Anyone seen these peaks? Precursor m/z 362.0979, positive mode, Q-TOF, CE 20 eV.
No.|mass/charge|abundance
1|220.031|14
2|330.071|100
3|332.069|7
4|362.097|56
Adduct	[M+H]+
Candidate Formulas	C10H22ClFN5O2PS (+0.5 ppm), C19H20ClNO2S (+0.8 ppm), C17H16FN3O3S (+2.7 ppm), C14H15ClF3N5O (-3.0 ppm), C18H9F2N7 (+5.2 ppm); 109 CHNOPSFCl formulas within 10 ppm
Formula	C17H16FN3O3S
Smiles	COCc1nc(OC)c2c(C)c(C(=O)Nc3ccc(F)cc3)sc2n1
